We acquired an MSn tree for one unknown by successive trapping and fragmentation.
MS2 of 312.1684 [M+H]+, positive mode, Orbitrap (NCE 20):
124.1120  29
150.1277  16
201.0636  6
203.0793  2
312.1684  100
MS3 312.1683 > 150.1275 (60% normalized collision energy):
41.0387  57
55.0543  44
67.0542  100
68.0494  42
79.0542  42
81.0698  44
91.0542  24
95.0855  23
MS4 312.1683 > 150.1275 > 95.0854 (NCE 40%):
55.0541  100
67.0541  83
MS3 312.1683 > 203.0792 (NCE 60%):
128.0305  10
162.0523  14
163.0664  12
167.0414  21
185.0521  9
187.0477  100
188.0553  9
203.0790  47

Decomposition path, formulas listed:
C16H21F3N3+ -(C6H5F3N2)-> C10H16N+ -(C3H5N)-> C7H11+
C16H21F3N3+ -(C7H11N)-> C9H10F3N2+
1. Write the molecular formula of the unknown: C16H20F3N3
2. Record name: 2-(3-{octahydrocyclopenta[c]pyrrol-2-yl}azetidin-1-yl)-3-(trifluoromethyl)pyridine
3. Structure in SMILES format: FC(F)(F)c1cccnc1N1CC(N2CC3CCCC3C2)C1
